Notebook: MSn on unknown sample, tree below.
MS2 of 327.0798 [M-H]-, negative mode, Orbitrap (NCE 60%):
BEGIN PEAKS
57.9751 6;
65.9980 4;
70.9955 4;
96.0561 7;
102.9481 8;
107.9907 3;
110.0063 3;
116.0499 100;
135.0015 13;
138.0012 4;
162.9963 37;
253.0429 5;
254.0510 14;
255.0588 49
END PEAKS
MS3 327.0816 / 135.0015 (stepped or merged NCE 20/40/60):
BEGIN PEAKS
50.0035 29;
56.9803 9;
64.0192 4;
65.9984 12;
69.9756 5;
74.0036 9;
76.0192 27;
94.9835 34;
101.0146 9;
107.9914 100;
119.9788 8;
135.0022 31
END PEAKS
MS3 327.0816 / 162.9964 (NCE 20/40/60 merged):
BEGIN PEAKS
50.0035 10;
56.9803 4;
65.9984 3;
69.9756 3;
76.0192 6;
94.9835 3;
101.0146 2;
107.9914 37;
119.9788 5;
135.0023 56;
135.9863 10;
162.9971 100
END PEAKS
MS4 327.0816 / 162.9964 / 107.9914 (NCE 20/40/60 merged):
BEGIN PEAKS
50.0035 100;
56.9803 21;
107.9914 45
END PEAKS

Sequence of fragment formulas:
C17H15N2O3S-, minus C11H12O3 gives C6H3N2S-
C17H15N2O3S-, minus C10H12O2 gives C7H3N2OS-, minus C2HNO gives C5H2NS-
Write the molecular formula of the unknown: C17H16N2O3S. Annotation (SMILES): CCOC(=O)c1sc2nc(Cc3ccccc3)[nH]c(=O)c2c1C.
